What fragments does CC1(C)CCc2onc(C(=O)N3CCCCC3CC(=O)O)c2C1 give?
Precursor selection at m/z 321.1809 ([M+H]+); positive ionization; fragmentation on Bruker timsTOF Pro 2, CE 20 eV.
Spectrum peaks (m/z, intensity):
masses = [233.166,261.160,303.171,321.182]
heights = [5,100,28,34]
